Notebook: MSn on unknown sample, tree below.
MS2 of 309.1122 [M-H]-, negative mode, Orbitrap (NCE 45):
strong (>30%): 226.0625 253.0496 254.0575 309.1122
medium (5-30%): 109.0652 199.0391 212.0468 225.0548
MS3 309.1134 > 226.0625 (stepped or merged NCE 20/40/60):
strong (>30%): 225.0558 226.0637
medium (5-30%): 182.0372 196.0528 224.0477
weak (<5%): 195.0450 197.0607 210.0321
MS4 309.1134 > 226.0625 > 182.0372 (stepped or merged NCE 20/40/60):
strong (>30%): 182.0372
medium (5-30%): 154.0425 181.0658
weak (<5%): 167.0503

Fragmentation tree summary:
C19H17O4- -(C5H7O)-> C14H10O3- -(C2H4O)-> C12H6O2-
Formula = C19H18O4
Np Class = Shikimates and Phenylpropanoids; Isoflavonoids; 2-arylbenzofurans
Name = Moracin C
Smiles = CC(C)=CCc1c(O)cc(-c2cc3ccc(O)cc3o2)cc1O
Main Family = Moraceae
